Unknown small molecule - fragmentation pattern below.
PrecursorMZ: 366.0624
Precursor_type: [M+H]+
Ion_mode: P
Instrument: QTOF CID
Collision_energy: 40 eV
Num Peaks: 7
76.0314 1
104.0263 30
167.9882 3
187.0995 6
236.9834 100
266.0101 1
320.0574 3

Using [M+H]+, the arithmetic 366.0624 - 1.0073 gives 365.0551 Da for M.
formula_candidates=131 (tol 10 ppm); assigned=C14H14F3NO5S; error=+1.8 ppm; rdbe=7
Diagnostic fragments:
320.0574 C13H13F3NO3S+, loss of formic acid (or H2O + CO) (CH2O2)
236.9834 C8H4F3O3S+, loss of C6H11NO2
187.0995 C12H13NO+, loss of C2H2F3O4S
Annotation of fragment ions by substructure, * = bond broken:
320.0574 *C1CCCN(C(=O)c2ccc(S(=O)(=O)C(F)(F)F)cc2)C1
236.9834 *C(=O)c1ccc(S(=O)(=O)C(F)(F)F)cc1
187.0995 *c1ccc(C(=O)N2CCCC(*)C2)cc1
Answer: 1-(4-trifluoromethanesulfonylbenzoyl)piperidine-3-carboxylic acid; C14H14F3NO5S; O=C(O)C1CCCN(C(=O)c2ccc(S(=O)(=O)C(F)(F)F)cc2)C1
